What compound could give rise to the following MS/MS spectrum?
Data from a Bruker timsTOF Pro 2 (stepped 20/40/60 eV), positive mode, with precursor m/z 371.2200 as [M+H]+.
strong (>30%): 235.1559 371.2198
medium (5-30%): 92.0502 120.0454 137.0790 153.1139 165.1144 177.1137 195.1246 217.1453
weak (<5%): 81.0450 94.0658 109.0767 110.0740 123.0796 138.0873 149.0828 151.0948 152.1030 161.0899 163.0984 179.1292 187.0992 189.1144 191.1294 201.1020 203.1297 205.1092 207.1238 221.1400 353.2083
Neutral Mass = 370.2117
Precursor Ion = C19H27N6O2+
Fragments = 235.1559 C12H19N4O+; 217.1453 C12H17N4+; 195.1246 C9H15N4O+; 177.1137 C9H13N4+; 165.1144 C8H13N4+; 153.1139 C7H13N4+; 120.0454 C7H6NO+; 92.0502 C6H6N+
Formula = C19H26N6O2
Rdbe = 10
Groups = amide; alcohol; pyridine; pyrrolidine; pyrimidine
Smiles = CCN(C)c1cc(N2CC(O)CC2CNC(=O)c2ccnc(C)c2)ncn1
